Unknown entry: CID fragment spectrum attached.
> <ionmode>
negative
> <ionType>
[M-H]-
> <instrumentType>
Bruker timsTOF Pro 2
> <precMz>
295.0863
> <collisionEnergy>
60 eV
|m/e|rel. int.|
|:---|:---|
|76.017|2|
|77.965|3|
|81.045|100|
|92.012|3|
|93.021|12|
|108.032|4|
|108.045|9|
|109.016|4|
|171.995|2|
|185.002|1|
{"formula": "C12H16N4O3S", "smiles": "COc1ccc(S(=O)(=O)NCCn2cc(C)cn2)cn1"}
